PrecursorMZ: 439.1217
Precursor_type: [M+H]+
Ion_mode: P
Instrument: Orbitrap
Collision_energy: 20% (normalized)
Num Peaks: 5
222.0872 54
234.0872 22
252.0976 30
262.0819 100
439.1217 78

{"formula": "C19H17F3N4O5", "fragments": "262.0819 C12H12N3O4+; 234.0872 C11H12N3O3+; 222.0872 C10H12N3O3+", "smiles": "COc1c(C)cnc2c1c(=O)n(CC(=O)Nc1ccc(OC(F)(F)F)cc1)c(=O)n2C"}
